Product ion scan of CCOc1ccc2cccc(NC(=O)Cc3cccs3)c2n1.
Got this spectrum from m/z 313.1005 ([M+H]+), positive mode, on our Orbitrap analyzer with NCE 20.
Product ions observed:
**over 30%** 313.1006 / 189.1022 / 295.0901
**5 to 30%** 267.0588 / 161.0709 / 97.0106 / 285.0693 / 266.0509
**up to 5%** 125.0054
